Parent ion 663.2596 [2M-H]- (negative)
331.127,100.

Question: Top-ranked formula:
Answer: C18H18F2N2O2
Question: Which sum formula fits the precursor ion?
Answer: C36H35F4N4O4-
Question: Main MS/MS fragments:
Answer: 331.127 C18H17F2N2O2-
Question: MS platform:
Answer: Bruker timsTOF Pro 2
Question: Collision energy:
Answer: 40 eV
Question: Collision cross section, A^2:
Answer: 260.2
